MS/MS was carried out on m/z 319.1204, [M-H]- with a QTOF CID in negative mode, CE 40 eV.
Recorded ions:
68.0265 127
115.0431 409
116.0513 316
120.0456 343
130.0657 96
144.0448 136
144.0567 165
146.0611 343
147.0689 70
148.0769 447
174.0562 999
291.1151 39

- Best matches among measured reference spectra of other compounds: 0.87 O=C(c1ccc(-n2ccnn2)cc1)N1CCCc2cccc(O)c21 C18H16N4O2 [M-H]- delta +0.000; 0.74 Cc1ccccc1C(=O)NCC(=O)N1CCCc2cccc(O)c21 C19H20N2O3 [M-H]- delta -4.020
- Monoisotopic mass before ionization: 320.1273
- Formulas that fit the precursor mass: C18H16N4O2 (+1.1 ppm), C12H22Cl2N6 (-1.9 ppm), C8H23ClFN6O2P (-5.0 ppm), C15H22F2O3S (+5.9 ppm); 51 CHNOPSFCl formulas within 10 ppm
- Which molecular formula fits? C18H16N4O2
- What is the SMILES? O=C(c1cccc(-n2ccnn2)c1)N1CCCc2cccc(O)c21
